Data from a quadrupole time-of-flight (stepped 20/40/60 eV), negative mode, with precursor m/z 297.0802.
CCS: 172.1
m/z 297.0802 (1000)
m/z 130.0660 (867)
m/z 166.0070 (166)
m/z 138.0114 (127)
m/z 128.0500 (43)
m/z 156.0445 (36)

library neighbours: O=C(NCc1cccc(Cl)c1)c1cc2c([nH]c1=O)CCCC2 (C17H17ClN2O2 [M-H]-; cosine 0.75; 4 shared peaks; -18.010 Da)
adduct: [M-H-H2O]-
formula: C17H17ClN2O2
rdbe: 10
name: 1-[(3-chlorophenyl)methyl]-3-[(1S,2R)-2-hydroxy-2,3-dihydro-1H-inden-1-yl]urea
smiles: O=C(NCc1cccc(Cl)c1)NC1c2ccccc2CC1O
